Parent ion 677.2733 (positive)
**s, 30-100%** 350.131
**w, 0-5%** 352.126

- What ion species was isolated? [2M+Na]+
- Molecular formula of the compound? C15H22FN3O2S
- MS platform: Bruker timsTOF Pro 2
- Which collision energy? 20 eV
- Collision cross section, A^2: 254.4
